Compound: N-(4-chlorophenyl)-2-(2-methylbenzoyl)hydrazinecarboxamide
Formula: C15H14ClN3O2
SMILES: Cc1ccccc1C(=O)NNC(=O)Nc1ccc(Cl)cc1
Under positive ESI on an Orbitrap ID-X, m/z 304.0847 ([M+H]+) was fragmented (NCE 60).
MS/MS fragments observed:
- 151.086 (2),
- 119.060 (15),
- 119.049 (94),
- 109.064 (25),
- 107.049 (3),
- 93.069 (8),
- 91.054 (100),
- 65.038 (7),
- 59.024 (4)
